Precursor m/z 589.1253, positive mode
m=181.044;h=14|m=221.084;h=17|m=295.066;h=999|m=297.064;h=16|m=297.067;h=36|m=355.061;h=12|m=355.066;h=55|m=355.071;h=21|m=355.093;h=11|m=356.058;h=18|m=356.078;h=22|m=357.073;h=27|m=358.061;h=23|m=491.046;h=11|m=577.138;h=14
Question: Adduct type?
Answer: [2M+H]+
Question: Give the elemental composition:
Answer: C12H11FN4O2S
Question: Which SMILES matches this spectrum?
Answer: CC(=O)Nc1ccc(F)c(C(=O)Nc2nnc(C)s2)c1
Question: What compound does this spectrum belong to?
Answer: 5-acetamido-2-fluoro-N-(5-methyl-1,3,4-thiadiazol-2-yl)benzamide
Question: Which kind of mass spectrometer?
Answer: Bruker timsTOF Pro 2
Question: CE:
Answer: 20 eV
